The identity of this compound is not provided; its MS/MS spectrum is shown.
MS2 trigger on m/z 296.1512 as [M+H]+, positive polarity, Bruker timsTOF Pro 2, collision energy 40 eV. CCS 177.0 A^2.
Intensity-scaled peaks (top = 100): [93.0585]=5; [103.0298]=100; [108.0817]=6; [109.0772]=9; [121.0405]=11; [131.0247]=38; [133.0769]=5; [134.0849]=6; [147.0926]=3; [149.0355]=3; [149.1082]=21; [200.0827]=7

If [M+H]+ is correct, the neutral compound is 296.1512 - 1.0073 = 295.1439 Da.
20 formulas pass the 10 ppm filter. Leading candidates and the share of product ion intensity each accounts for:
C13H18FN5O2 -1.8 ppm, 97%
C16H17N5O +2.1 ppm, 99%
C14H22N3O2P -3.5 ppm, 97%
C15H22ClN3O -4.1 ppm, 79%
C13H21N5OS -9.3 ppm, 95%
Rather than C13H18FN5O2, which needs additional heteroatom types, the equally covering C16H17N5O is selected (+2.1 ppm, RDBE 11).
Assigned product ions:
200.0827 C11H10N3O+, loss of C5H8N2
149.1082 C9H13N2+, loss of C7H5N3O
134.0849 C8H10N2+, loss of C8H8N3O
131.0247 C7H3N2O+, loss of C9H15N3
121.0405 C6H5N2O+, loss of C10H13N3
109.0772 C6H9N2+, loss of C10H9N3O
103.0298 C6H3N2+, loss of C10H15N3O
Putative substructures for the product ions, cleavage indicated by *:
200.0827 *C1CCCN1C(=O)c1ccc(C#N)cn1
149.1082 *CCCC(*)c1c(C)n[nH]c1C
134.0849 *CCC(*)c1c(C)n[nH]c1C
131.0247 *C(=O)c1ccc(C#N)cn1
The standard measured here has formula C16H17N5O and structure Cc1n[nH]c(C)c1C1CCCN1C(=O)c1ccc(C#N)cn1.
